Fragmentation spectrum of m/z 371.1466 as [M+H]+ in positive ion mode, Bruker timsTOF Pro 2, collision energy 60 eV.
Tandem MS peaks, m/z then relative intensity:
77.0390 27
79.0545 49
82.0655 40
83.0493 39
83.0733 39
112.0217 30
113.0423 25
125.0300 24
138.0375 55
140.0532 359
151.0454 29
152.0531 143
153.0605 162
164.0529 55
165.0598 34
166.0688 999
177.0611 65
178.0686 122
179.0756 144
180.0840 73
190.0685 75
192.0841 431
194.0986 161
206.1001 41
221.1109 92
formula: C17H26N2O3S2
smiles: O=S(=O)(CC1CCOC1)N1CCCC(c2nc3c(s2)CCCC3)C1
name: 2-{1-[(oxolan-3-yl)methanesulfonyl]piperidin-3-yl}-4,5,6,7-tetrahydro-1,3-benzothiazole
